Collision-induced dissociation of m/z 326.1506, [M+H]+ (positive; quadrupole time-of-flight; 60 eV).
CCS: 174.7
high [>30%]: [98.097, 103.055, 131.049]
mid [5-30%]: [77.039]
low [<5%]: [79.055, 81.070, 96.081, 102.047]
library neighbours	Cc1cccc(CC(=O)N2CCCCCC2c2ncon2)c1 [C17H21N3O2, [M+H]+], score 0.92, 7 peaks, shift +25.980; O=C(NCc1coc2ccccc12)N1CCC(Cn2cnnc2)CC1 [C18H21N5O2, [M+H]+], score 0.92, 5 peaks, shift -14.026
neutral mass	325.1426
formula	C18H19N3O3
fragments	131.049 C9H7O+, 103.055 C8H7+, 98.097 C6H12N+
smiles	O=C(Cc1coc2ccccc12)N1CCCCCC1c1ncon1
